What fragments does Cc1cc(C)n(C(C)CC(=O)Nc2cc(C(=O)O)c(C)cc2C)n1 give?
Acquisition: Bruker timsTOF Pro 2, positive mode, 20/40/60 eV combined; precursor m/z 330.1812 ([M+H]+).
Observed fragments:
165.103 1.00 C9H13N2O+,
216.103 0.99 C13H14NO2+,
97.077 0.89 C5H9N2+,
234.113 0.52 C13H16NO3+,
330.182 0.36 C18H24N3O3+,
123.092 0.18 C7H11N2+,
188.108 0.15 C12H14NO+,
120.081 0.14 C8H10N+,
164.071 0.12 C9H10NO2+,
69.035 0.10 C4H5O+,
121.066 0.07 C8H9O+,
122.097 0.07 C8H12N+,
93.070 0.07 C7H9+,
77.040 0.06 C6H5+,
107.073 0.05 C7H9N+,
91.055 0.04 C7H7+,
192.067 0.04 C10H10NO3+,
148.076 0.04 C9H10NO+,
136.076 0.03 C8H10NO+,
131.050 0.03 C9H7O+
